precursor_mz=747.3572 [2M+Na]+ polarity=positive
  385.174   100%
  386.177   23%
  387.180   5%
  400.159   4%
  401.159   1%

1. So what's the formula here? C19H26N2O5
2. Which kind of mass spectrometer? Bruker timsTOF Pro 2
3. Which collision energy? 40 eV
4. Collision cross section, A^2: 268.5
